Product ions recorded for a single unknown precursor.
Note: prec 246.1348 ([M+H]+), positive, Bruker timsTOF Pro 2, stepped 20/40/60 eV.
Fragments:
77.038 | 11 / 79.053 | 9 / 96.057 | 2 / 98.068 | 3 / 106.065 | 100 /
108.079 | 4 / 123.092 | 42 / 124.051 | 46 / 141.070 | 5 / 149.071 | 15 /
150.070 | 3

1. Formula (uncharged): C12H15N5O
2. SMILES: Cc1cccnc1CNC(=O)Nc1ccnn1C
3. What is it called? 3-(1-methyl-1H-pyrazol-5-yl)-1-[(3-methylpyridin-2-yl)methyl]urea
